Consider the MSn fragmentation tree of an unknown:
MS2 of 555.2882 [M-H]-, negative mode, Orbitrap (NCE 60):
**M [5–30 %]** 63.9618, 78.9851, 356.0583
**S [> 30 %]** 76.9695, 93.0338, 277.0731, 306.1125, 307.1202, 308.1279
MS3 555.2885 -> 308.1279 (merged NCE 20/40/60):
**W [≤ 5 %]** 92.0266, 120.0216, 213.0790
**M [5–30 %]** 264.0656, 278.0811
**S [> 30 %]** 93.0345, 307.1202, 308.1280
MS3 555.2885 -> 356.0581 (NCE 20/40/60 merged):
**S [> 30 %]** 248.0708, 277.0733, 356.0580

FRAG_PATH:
C31H43N2O5S- -(C12H25NO2S)-> C19H18NO3-
FORMULA: C31H44N2O5S
SMILES: C(CCC)N(CCCC)CCCOc1ccc(C(=O)c2c(CCCC)oc3ccc(NS(C)(=O)=O)cc23)cc1
NAME: Dronedarone
